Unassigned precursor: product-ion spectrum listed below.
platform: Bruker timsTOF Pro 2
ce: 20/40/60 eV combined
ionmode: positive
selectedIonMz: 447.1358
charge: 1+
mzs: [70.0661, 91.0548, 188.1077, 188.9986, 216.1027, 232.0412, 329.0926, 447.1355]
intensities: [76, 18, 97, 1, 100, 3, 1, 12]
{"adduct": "[M+H]+", "formula": "C22H24Cl2N4O2", "smiles": "C(=O)(Cc1ccccc1)N1CCCC1C(=O)N1CCN(c2ncc(Cl)cc2Cl)CC1", "name": "1-{2-[4-(3,5-dichloropyridin-2-yl)piperazine-1-carbonyl]pyrrolidin-1-yl}-2-phenylethan-1-one"}
